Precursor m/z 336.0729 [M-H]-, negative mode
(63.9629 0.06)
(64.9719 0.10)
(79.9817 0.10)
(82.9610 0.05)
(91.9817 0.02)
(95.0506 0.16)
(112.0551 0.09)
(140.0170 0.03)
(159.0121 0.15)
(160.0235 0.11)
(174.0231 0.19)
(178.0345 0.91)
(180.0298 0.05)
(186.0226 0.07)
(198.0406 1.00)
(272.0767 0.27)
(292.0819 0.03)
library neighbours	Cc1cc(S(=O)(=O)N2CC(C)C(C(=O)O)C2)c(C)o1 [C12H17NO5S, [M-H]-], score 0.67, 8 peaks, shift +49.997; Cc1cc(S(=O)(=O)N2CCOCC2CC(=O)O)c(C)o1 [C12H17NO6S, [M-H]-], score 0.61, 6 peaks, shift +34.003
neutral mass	337.0796
formula	C13H17F2NO5S
fragments	272.0767 C12H15FNO3S-, 198.0406 C6H10F2NO2S-, 178.0345 C6H9FNO2S-
smiles	Cc1oc(C)c(S(=O)(=O)NCC2CCCC2(F)F)c1C(=O)O
instrument	Bruker timsTOF Pro 2
collision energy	40 eV
ccs	171.3
